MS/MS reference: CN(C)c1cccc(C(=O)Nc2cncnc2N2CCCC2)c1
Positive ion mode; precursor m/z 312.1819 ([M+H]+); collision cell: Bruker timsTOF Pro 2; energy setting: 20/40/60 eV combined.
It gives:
MZ=312.182|INT=100.0
MZ=241.110|INT=3.5
MZ=191.093|INT=7.8
MZ=149.046|INT=3.5
MZ=148.076|INT=44.4
MZ=136.074|INT=5.9
MZ=135.067|INT=7.2
MZ=121.051|INT=2.6
MZ=120.081|INT=43.6
MZ=109.064|INT=5.7
MZ=105.058|INT=7.1
MZ=104.050|INT=2.8
MZ=91.054|INT=4.5
MZ=79.054|INT=5.4
MZ=77.039|INT=7.0
